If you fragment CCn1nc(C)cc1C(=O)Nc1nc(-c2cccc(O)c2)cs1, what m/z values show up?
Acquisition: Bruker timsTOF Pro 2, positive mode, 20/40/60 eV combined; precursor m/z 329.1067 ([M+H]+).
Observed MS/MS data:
| m/z | rel. int. | ion |
|---|---|---|
| 83.060 | 173 | C4H7N2+ |
| 109.040 | 805 | C5H5N2O+ |
| 111.092 | 339 | C6H11N2+ |
| 137.071 | 372 | C7H9N2O+ |
| 151.022 | 87 |  |
| 193.043 | 137 | C9H9N2OS+ |
| 219.022 | 450 | C10H7N2O2S+ |
| 329.107 | 999 | C16H17N4O2S+ |
CCS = 183.6
